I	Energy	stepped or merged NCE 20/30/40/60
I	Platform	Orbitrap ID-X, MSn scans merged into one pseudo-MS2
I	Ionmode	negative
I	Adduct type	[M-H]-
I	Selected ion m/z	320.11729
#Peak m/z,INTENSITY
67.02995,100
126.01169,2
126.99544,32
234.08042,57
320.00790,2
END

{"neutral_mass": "321.1244", "formula": "C16H20ClN3O2", "smiles": "CC(C)(Oc1ccc(Cl)cc1)C(=O)NCCCn1ccnc1", "name": "2-(4-chlorophenoxy)-N-[3-(1H-imidazol-1-yl)propyl]-2-methylpropanamide"}
